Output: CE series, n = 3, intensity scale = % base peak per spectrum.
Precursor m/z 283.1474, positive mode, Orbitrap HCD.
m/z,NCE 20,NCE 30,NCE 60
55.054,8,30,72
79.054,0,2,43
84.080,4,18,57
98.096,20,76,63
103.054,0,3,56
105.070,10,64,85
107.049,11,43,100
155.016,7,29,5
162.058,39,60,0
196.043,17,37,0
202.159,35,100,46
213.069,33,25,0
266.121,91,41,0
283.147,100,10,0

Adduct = [M+H]+
Formula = C14H22N2O2S
Smiles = S(=O)(=O)(c1ccc(CCN)cc1)N1CCCCC1C
